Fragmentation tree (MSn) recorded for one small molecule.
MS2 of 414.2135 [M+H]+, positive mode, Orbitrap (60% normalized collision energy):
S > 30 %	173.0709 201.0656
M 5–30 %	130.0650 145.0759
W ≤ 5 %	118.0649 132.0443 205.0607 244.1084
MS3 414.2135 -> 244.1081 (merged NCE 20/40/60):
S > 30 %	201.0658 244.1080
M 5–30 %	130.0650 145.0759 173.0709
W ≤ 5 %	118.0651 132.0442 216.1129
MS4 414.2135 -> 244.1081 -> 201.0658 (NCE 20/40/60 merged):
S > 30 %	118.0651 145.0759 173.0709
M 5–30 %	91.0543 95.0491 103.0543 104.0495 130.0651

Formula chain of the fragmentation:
C21H28N5O4+ -(C8H14N2O2)-> C13H14N3O2+ -(C2H5N)-> C11H9N2O2+
What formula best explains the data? C21H27N5O4
SMILES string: c1cc(C(=O)N2CCN(CC(=O)N3CCOCC3)CC2)ccc1-n1c(C)c[nH]c1=O
